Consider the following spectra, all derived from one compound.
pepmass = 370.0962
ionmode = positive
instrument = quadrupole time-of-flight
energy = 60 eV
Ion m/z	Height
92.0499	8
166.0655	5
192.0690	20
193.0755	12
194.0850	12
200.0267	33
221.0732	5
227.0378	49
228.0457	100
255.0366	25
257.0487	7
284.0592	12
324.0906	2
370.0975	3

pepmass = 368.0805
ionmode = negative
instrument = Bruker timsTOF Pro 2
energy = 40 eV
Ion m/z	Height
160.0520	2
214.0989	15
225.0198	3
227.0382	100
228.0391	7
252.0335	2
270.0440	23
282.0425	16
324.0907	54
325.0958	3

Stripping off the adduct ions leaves 369.0889 from 370.0962 as [M+H]+; 369.0878 from 368.0805 as [M-H]-.
formula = C19H16ClN3O3
fragments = from the [M+H]+ precursor, 284.0592 C15H11ClN3O+, 257.0487 C14H10ClN2O+, 227.0378 C13H8ClN2+, 193.0755 C13H9N2+, 192.0690 C13H8N2+
smiles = c1cc2ncn(-c3ccc(Cl)cc3)c2cc1C(=O)N1CCC(C(=O)O)C1
